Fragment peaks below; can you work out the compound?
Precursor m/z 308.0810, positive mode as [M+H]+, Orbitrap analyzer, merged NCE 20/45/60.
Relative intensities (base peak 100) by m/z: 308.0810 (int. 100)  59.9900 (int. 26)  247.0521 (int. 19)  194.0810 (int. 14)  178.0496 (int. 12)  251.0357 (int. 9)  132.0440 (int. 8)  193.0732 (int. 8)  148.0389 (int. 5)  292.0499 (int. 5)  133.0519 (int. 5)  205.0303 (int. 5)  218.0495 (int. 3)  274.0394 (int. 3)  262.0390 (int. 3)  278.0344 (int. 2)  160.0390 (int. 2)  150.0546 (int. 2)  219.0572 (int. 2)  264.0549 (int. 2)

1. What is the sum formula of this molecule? C12H13N5O3S
2. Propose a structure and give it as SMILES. COc1cc(-c2nnc3sc(N)nn23)cc(OC)c1OC
